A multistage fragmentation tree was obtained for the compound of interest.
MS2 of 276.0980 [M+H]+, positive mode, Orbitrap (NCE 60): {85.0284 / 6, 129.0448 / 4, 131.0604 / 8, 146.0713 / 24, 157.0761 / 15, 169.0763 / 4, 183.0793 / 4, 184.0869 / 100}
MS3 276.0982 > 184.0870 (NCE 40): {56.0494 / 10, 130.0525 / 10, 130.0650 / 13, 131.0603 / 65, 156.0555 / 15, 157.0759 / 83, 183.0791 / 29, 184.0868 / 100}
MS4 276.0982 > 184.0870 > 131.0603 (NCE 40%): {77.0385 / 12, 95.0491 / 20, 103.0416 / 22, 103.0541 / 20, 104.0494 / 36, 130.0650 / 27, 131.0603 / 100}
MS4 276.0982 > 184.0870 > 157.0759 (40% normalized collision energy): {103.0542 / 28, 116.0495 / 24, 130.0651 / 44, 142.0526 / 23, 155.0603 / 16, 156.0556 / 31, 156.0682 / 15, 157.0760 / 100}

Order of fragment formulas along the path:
C13H14N3O4+ -(C2H4O4)-> C11H10N3+ -(C3H3N)-> C8H7N2+
C13H14N3O4+ -(C2H4O4)-> C11H10N3+ -(CHN)-> C10H9N2+
formula	C13H13N3O4
smiles	O=C(O)CCC(Nc1ncnc2ccccc12)C(=O)O
